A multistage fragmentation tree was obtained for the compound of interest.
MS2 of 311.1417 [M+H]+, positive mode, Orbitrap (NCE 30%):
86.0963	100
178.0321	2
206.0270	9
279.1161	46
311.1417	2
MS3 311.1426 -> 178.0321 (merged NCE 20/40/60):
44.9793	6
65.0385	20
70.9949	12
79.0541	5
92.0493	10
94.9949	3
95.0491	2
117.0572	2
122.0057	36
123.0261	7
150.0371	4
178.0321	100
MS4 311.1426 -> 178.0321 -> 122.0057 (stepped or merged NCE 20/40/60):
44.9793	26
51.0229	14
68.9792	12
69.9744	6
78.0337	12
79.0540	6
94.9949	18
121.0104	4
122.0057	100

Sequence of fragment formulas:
C15H23N2O3S+ -(C6H15NO2)-> C9H8NOS+ -(C3H4O)-> C6H4NS+
1. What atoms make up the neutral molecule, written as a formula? C15H22N2O3S
2. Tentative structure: CCN(CC)CC(=O)Nc1sc2c(c1C(=O)OC)CCC2
